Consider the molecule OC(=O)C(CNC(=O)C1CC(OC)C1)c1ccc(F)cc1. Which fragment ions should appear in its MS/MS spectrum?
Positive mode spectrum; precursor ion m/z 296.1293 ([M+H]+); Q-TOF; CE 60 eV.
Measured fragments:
INTERMEDIATE | 71.049 [C4H7O+], 77.039 [C6H5+], 81.034 [C5H5O+], 91.055 [C7H7+], 125.041 [C7H6FO+], 126.035
DOMINANT | 97.045 [C6H6F+], 101.039, 109.046 [C7H6F+], 121.046 [C8H6F+], 146.042 [C9H5FN+]
Collision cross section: 163.1
